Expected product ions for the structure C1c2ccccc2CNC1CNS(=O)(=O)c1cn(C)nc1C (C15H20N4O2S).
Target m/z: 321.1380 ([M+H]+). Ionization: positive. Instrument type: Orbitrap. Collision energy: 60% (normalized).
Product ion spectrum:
117.070 / 100 = C9H9+; 132.081 / 91 = C9H10N+; 130.065 / 41 = C9H8N+; 129.070 / 39 = C10H9+; 105.070 / 32 = C8H9+; 97.076 / 28 = C5H9N2+; 159.022 / 26 = C5H7N2O2S+; 115.054 / 26 = C9H7+; 42.034 / 22 = C2H4N+; 144.081 / 15 = C10H10N+; 146.096 / 13 = C10H12N+; 128.062 / 12 = C10H8+; 91.054 / 11 = C7H7+; 131.073 / 8 = C9H9N+; 123.066 / 7; 111.055 / 6
